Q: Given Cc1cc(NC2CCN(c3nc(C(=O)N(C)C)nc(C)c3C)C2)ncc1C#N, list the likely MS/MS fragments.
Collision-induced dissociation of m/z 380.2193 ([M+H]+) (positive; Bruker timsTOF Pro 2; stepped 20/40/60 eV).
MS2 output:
(117.0491, 0.03)
(122.0724, 0.02) (C6H8N3+)
(134.0734, 0.03) (C7H8N3+)
(158.0723, 0.30) (C9H8N3+)
(163.0989, 0.06) (C8H11N4+)
(169.0769, 0.02) (C11H9N2+)
(174.1036, 0.08) (C10H12N3+)
(186.1035, 0.20) (C11H12N3+)
(195.1253, 0.03) (C9H15N4O+)
(247.1562, 0.10) (C13H19N4O+)
(307.1673, 0.04) (C17H19N6+)
(380.2209, 1.00) (C20H26N7O+)
